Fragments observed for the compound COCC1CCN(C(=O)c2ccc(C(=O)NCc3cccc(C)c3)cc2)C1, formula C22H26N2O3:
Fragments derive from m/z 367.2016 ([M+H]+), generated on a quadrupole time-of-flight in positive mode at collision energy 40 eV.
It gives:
252.1024,100[C16H14NO2+] 105.0337,36[C7H5O+] 196.1126,15[C14H14N+] 224.1077,9[C15H14NO+] 181.0918,7
179.0863,5 77.0386,3[C6H5+] 105.0703,2[C8H9+]
Ion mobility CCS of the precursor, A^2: 205.2
